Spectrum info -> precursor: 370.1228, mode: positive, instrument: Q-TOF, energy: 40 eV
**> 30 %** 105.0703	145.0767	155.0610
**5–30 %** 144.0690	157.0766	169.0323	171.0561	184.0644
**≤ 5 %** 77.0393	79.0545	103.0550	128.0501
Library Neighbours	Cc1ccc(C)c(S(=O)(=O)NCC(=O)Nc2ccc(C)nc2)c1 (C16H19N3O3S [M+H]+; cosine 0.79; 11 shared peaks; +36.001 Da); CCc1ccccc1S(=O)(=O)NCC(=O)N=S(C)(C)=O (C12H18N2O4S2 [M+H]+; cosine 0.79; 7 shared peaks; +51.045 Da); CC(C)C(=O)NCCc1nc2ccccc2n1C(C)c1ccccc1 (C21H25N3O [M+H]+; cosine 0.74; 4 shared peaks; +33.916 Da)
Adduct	[M+H]+
Neutral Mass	369.1147
Formula	C19H19N3O3S
Diagnostic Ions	77.0393 = phenyl
Name	2-(2,5-dimethylbenzenesulfonamido)-N-(quinolin-8-yl)acetamide
Smiles	Cc1ccc(C)c(S(=O)(=O)NCC(=O)Nc2cccc3cccnc23)c1
